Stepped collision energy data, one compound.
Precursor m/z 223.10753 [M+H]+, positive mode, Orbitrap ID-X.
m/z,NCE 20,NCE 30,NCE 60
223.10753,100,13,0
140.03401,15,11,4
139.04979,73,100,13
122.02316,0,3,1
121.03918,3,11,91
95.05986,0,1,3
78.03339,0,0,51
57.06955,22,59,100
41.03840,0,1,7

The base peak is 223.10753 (C11H15N2O3+) when the collision energy is low and 57.06955 (C4H9+) when it is high.
FRAGMENTS	139.04979 C6H7N2O2+; 121.03918 C6H5N2O+; 78.03339 C5H4N+; 57.06955 C4H9+
FORMULA	C11H14N2O3
SMILES	C(C)(C)(C)C(=O)Nc1ccncc1C(=O)O
